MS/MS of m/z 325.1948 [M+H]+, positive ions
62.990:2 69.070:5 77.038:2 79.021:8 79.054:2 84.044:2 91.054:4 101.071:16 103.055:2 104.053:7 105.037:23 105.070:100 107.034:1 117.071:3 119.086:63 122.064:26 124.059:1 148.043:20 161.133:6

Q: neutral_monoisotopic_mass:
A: 324.1871
Q: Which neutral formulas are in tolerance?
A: C10H28N8S2 (-1.0 ppm), C17H28N2O2S (+1.2 ppm), C14H26F2N2O4 (+4.5 ppm), C15H27F3N2S (+8.7 ppm); 26 CHNOPSFCl formulas within 10 ppm
Q: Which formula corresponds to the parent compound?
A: C17H28N2O2S
Q: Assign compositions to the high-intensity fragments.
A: 148.043 C5H10NO2S+; 122.064 C4H12NOS+; 105.070 C8H9+; 105.037 C4H9OS+; 101.071 C4H9N2O+
Q: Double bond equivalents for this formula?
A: 5
Q: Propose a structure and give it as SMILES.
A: Cc1cccc(C(NC(=O)NC(C)CS(C)=O)C(C)(C)C)c1
Q: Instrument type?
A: Bruker timsTOF Pro 2
Q: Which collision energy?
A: 40 eV
Q: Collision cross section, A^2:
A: 178.5
